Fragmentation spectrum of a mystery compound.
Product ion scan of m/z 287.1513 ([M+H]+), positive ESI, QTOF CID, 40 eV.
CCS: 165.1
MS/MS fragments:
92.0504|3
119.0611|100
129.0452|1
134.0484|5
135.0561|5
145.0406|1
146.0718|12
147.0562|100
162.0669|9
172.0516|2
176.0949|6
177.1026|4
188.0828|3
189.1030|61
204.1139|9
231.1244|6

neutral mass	286.1430
precursor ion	C15H19N4O2+
fragments	231.1244 C12H15N4O+, 189.1030 C11H13N2O+, 176.0949 C10H12N2O+, 147.0562 C8H7N2O+, 119.0611 C7H7N2+
formula	C15H18N4O2
rdbe	9
groups	benzene ring, imidazole
smiles	CCc1nc(Cn2c(=O)n(CCC)c3ccccc32)no1
